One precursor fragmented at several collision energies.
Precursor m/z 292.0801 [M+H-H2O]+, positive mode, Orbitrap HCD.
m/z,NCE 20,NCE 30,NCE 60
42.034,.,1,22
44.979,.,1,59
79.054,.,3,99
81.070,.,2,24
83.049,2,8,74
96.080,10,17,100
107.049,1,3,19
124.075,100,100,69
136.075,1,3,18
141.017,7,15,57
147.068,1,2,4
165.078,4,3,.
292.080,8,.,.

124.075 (C7H10NO+) dominates at low energy and 96.080 (C6H10N+) at high energy.
Question: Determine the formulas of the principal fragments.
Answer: 141.017 C7H6FS+; 136.075 C8H10NO+; 124.075 C7H10NO+; 107.049 C7H7O+; 96.080 C6H10N+; 83.049 C5H7O+; 81.070 C6H9+; 79.054 C6H7+
Question: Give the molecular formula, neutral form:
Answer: C15H16FNO3S
Question: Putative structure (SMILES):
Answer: C(NC(=O)CSc1ccc(F)cc1)C(C)(O)c1ccco1
